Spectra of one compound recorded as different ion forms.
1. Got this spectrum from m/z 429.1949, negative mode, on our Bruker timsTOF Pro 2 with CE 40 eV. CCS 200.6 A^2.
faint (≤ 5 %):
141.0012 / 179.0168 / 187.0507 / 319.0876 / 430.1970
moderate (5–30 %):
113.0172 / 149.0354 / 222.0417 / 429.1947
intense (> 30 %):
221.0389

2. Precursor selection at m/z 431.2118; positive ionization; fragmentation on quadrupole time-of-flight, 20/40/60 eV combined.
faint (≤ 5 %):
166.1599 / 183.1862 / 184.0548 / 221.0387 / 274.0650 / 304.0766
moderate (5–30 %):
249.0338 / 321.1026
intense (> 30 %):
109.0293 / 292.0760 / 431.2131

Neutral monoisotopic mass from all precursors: 430.2022 from 429.1949 as [M-H]-, 430.2045 from 431.2118 as [M+H]+.
1. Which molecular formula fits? C22H30N4O3S
2. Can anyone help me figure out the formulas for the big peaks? from the [M-H]- precursor, 221.0389 C10H9N2O2S-; 113.0172 C4H5N2S-
3. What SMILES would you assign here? Cc1occc1C(=O)Nc1nc(CC(=O)NCCN2CC=C(C(C)(C)C)CC2)cs1
